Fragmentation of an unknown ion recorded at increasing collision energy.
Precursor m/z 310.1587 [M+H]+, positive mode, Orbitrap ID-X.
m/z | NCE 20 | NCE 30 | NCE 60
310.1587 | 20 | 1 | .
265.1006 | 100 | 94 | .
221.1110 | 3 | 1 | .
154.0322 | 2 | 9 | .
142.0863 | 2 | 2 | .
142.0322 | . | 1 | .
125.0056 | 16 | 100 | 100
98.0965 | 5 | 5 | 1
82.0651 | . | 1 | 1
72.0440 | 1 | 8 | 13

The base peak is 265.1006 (C13H17N2O2S+) when the collision energy is low and 125.0056 (C6H5OS+) when it is high.
formula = C15H23N3O2S
smiles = Cc1csc(C(=O)NCC2CCN(C(=O)N(C)C)CC2)c1
